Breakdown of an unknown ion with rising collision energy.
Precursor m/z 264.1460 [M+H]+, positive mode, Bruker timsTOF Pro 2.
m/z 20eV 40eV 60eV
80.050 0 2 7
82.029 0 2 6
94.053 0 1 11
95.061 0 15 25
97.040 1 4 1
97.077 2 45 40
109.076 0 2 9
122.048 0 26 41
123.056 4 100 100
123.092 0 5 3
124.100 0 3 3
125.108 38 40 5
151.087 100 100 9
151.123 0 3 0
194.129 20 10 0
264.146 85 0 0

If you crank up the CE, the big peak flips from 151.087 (C8H11N2O+) to 123.056 (C6H7N2O+).
1. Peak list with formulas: 194.129 C10H16N3O+; 151.087 C8H11N2O+; 125.108 C7H13N2+; 123.056 C6H7N2O+; 97.077 C5H9N2+; 95.061 C5H7N2+; 94.053 C5H6N2+
2. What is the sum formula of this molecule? C12H17N5O2
3. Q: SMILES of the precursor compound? CCn1nc(C)c(C(=O)NC(C)c2ncon2)c1C
